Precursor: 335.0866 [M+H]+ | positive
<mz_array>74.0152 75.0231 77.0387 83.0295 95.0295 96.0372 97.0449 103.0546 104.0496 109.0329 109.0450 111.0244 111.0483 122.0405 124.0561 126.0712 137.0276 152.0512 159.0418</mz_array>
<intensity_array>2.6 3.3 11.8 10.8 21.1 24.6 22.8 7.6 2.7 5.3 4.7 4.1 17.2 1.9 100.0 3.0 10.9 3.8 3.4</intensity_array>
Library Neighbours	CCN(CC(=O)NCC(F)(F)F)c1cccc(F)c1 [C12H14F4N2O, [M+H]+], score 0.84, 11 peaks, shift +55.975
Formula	C16H15FN2O3S
Fragments	152.0512 C8H7FNO+, 124.0561 C7H7FN+, 109.0450 C7H6F+, 103.0546 C8H7+, 97.0449 C6H6F+, 96.0372 C6H5F+, 95.0295 C6H4F+, 77.0387 C6H5+
Smiles	CN(C(=O)NC1CS(=O)(=O)c2ccccc21)c1ccc(F)cc1
Instrument	Bruker timsTOF Pro 2
Collision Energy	60 eV
Ccs	172.3
